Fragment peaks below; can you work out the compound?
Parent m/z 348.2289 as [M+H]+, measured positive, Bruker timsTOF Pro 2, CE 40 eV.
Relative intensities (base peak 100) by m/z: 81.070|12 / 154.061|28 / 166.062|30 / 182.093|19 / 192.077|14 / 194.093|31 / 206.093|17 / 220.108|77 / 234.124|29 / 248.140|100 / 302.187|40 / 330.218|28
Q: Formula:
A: C19H29N3O3
Q: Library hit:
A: ethyl 2-[2-(2-hydroxycyclohexyl)piperidin-1-yl]-4-methylpyrimidine-5-carboxylate
Q: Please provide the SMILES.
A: CCOC(=O)c1cnc(N2CCCCC2C2CCCCC2O)nc1C
